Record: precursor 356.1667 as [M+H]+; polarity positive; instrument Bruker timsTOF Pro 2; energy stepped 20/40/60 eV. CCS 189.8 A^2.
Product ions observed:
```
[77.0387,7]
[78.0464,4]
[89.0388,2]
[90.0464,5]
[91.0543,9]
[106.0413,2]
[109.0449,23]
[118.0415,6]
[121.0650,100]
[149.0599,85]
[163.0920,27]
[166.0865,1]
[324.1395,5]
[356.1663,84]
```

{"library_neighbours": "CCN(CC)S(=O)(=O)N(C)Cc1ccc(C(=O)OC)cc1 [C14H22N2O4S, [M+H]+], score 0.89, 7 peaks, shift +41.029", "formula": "C21H22FNO3", "smiles": "COC(=O)c1ccc(CNC(=O)C2(c3cccc(F)c3)CCCC2)cc1"}
